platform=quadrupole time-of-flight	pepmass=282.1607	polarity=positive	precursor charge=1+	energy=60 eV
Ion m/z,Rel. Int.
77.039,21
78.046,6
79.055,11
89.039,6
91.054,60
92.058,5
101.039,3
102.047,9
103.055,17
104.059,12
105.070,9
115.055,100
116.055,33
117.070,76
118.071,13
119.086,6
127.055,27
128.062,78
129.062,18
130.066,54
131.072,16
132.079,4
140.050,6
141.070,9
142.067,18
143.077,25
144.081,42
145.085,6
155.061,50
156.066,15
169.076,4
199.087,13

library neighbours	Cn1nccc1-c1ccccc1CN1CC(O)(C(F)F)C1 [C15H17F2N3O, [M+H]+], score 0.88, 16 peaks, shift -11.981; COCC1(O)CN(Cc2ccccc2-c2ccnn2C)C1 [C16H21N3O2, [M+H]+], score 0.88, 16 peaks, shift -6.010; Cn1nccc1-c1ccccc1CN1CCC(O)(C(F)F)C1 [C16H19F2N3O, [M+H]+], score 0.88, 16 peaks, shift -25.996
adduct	[M+H]+
formula	C17H19N3O
precursor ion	C17H20N3O+
fragments	155.061 C10H7N2+, 91.054 C7H7+, 77.039 C6H5+
smiles	Cc1ccc(-c2cc(C(=O)N3CC4(CC4)C3)n[nH]2)c(C)c1
